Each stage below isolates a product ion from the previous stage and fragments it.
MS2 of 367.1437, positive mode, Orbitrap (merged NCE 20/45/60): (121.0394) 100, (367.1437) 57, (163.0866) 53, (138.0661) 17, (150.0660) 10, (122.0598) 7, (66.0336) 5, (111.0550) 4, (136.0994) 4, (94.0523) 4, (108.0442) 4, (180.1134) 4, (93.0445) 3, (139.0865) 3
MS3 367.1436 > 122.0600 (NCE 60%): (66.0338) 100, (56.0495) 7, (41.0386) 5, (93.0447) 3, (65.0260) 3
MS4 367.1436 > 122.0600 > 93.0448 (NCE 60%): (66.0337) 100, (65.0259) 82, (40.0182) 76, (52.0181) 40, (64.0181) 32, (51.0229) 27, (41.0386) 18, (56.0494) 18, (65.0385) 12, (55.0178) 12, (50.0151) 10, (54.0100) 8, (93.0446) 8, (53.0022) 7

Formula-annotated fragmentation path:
C16H23N4O4S+ -(C9H15N3O3S)-> C7H8NO+
- What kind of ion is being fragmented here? [M+H]+
- Neutral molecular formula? C16H22N4O4S
- Best-matching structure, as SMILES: CC(C)Nc1ccc(C(=O)N2CC3(C2)C(C(N)=O)CCS3(=O)=O)cn1
